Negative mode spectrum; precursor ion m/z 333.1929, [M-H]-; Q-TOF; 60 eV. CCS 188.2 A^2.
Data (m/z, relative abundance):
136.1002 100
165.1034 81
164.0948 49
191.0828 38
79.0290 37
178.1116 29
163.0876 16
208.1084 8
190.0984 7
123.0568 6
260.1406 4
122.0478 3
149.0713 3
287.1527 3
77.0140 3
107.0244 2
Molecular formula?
C17H26N4O3
Predicted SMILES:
Cc1nc(C(C)(C)C)[nH]c(=O)c1C(=O)N1CC2OCCN(C)C2C1
